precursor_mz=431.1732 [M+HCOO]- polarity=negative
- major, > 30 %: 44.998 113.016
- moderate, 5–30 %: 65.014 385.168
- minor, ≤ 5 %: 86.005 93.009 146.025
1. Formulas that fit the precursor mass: C17H27ClF4N2O (+0.5 ppm), C16H28F2O8 (-0.6 ppm), C20H23FN4O3 (-1.1 ppm); 45 CHNOPSFCl formulas within 5 ppm
2. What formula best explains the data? C20H23FN4O3
3. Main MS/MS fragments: 385.168 C20H22FN4O3-, 113.016 C4H2FN2O-, 65.014 C3HN2-
4. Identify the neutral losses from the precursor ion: CH2O2 (formic acid from the adduct) to 385.168
5. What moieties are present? methoxy; urea; benzene ring; pyrrolidine; pyrimidine; aryl fluoride
6. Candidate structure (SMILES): COc1cccc(NC(=O)N2CC3CCCC3(COc3ncc(F)cn3)C2)c1
7. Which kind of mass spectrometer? Orbitrap ID-X, MSn scans merged into one pseudo-MS2
8. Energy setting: merged NCE 15/20/40/60
